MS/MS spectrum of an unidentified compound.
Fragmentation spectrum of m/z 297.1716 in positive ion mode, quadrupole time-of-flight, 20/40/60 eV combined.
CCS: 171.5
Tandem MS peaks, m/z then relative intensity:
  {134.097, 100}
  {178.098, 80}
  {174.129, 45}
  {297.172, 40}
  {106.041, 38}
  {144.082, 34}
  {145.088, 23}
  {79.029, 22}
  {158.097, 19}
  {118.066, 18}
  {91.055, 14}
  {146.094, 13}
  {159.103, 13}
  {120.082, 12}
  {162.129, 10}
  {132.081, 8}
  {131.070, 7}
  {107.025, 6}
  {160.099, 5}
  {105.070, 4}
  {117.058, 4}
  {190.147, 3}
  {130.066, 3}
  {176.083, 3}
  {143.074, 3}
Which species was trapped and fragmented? [M+H]+. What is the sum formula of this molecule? C17H20N4O. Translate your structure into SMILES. c1cccc2c1N(C)CC(CC)N(C(=O)c1cnccn1)C2.
